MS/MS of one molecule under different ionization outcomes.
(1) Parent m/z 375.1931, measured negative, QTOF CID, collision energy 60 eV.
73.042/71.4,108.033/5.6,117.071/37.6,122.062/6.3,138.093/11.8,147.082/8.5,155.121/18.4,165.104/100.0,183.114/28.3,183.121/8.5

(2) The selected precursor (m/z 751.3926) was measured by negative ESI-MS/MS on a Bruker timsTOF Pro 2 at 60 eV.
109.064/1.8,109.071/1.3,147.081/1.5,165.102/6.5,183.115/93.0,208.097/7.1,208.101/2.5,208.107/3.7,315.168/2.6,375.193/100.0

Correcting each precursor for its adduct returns 376.2004 from 375.1931 as [M-H]-; 376.1999 from 751.3926 as [2M-H]-.
1. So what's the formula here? C20H28N2O5
2. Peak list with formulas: from the [M-H]- precursor, 183.114 C9H15N2O2-, 165.104 C9H13N2O-, 155.121 C8H15N2O-, 117.071 C9H9-, 73.042 C2H5N2O-
3. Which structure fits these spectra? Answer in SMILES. COc1cccc(C(C)(CC(=O)O)NC(=O)CN2CCCCCCC2=O)c1
